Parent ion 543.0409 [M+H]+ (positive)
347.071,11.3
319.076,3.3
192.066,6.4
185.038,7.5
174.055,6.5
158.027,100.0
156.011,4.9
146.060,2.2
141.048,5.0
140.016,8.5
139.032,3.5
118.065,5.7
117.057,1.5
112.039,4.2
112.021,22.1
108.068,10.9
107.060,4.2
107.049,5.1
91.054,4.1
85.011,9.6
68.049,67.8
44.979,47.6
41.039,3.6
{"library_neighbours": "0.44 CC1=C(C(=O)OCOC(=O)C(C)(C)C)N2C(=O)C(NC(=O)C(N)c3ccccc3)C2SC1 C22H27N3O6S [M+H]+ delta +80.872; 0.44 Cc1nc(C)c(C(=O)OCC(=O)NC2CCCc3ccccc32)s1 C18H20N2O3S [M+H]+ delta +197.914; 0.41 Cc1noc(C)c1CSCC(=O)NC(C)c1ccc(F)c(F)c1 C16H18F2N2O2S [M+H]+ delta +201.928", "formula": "C18H18N6O8S3", "precursor_ion": "C18H19N6O8S3+", "fragments": "158.027 C6H8NO2S+, 112.021 C5H6NS+, 44.979 CHS+", "class": "Lactams / Beta lactams", "groups": "carboxylic acid, amide, lactam, alcohol, sulfonic acid, thioether, benzene ring", "name": "Cefonicid", "smiles": "O=C(O)C1=C(CSc2nnnn2CS(=O)(=O)O)CSC2C(NC(=O)C(O)c3ccccc3)C(=O)N12", "instrument": "Orbitrap ID-X, MSn scans merged into one pseudo-MS2", "collision_energy": "NCE 15/20/40/60 merged"}
